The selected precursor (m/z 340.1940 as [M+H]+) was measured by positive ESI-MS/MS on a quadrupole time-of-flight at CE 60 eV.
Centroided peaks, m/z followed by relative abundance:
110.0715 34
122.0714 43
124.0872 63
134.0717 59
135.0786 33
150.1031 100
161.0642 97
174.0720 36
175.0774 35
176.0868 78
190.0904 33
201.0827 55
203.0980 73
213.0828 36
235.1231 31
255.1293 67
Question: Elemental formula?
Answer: C19H22FN5
Question: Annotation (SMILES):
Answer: Cc1nc2ccc(F)cc2c(N2CCC(c3nncn3C)CC2)c1C
